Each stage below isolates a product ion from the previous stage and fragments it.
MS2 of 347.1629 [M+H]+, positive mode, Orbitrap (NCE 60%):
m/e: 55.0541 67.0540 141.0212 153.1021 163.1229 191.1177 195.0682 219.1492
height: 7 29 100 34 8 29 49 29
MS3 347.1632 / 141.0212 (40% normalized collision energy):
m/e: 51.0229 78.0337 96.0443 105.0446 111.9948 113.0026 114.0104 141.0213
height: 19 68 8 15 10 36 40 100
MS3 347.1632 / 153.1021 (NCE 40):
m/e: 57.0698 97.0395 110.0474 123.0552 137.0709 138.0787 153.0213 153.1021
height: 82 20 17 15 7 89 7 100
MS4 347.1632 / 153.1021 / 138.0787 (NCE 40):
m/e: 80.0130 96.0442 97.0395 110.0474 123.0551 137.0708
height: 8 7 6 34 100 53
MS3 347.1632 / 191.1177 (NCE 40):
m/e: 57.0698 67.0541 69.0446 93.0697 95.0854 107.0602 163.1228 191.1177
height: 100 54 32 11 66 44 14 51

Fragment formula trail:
C18H24ClN4O+, minus C12H18N2O gives C6H6ClN2+
C18H24ClN4O+, minus C10H11ClN2 gives C8H13N2O+, minus CH3 gives C7H10N2O+
C18H24ClN4O+, minus C7H9ClN2 gives C11H15N2O+
1. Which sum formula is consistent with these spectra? C18H23ClN4O
2. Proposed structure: CC(C)(C)c1ccc(=O)n(C2CCN(c3ccncc3Cl)CC2)n1
